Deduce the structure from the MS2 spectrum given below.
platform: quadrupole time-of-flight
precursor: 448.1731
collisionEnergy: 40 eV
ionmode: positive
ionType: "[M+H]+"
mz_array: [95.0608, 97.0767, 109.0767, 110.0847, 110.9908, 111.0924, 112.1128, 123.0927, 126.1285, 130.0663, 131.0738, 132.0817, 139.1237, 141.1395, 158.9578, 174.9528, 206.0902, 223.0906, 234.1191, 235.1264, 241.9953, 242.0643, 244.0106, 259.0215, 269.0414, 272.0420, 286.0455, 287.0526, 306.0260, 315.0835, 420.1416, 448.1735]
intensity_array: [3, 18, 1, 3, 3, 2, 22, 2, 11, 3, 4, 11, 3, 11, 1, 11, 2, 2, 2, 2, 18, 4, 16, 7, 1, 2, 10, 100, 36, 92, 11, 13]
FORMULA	C22H29N3O3S2
SMILES	CCN(CC)C1CCN(C(=O)c2sccc2S(=O)(=O)N2CCc3ccccc3C2)C1
